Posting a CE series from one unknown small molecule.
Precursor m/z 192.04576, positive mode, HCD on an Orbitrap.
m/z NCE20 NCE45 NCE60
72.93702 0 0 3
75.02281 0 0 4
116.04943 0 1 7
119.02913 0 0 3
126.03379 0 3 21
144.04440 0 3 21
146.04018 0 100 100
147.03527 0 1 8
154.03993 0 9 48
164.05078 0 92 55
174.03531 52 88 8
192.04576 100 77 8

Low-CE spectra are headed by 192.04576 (C10H7FNO2+); high-CE spectra are headed by 146.04018 (C9H5FN+).
- Ion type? [M+H]+
- Provide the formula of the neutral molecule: C10H6FNO2
- Structure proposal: O=C(O)c1cc(F)cc2cccnc12
